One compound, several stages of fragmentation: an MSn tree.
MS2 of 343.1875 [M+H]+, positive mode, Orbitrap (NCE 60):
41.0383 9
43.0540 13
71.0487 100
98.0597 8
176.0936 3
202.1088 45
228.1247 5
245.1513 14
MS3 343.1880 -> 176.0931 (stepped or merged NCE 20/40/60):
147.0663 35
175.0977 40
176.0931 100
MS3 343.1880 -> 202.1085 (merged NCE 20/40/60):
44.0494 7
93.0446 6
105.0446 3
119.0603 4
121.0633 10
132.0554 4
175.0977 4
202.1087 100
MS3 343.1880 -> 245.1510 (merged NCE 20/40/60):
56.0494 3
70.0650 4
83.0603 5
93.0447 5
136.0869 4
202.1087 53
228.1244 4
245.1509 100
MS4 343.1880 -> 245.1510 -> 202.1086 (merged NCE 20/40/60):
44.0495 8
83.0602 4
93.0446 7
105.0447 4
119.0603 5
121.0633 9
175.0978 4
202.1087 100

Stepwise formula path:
C17H23N6O2+ -(C9H13NO2)-> C8H10N5+
C17H23N6O2+ -(C7H11NO2)-> C10H12N5+
C17H23N6O2+ -(C5H6O2)-> C12H17N6+ -(C2H5N)-> C10H12N5+
Formula	C17H22N6O2
Smiles	Cc1cnn(-c2cc(N3CCN(C(=O)C4CCCO4)CC3)ncn2)c1
